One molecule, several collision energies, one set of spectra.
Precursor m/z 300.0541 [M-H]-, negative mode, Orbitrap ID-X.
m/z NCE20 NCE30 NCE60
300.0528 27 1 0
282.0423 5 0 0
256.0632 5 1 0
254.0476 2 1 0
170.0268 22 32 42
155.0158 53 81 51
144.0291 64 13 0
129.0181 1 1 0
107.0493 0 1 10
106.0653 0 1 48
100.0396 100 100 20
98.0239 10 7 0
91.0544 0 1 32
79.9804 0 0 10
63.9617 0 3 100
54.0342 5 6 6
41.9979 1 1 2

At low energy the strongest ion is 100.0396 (C4H6NO2-), but at high energy 63.9617 (O2S-) outgrows it.
FRAGMENTS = 170.0268 C7H8NO2S-, 155.0158 C7H7O2S-, 144.0291 C5H6NO4-, 100.0396 C4H6NO2-, 98.0239 C4H4NO2-, 91.0544 C7H7-, 63.9617 O2S-
FORMULA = C12H15NO6S
SMILES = Cc1ccc(S(=O)(=O)NC(CCC(=O)O)C(=O)O)cc1
